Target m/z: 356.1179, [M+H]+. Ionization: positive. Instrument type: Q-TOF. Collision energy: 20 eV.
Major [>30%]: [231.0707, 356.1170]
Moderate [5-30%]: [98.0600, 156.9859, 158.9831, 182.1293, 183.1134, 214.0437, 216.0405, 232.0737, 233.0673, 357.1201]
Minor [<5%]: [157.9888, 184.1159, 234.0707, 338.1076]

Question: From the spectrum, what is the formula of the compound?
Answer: C16H19ClFN3O3
Question: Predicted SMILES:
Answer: C1CC(=O)NC(C(=O)NCC(C)NC(=O)c2ccc(F)cc2Cl)C1
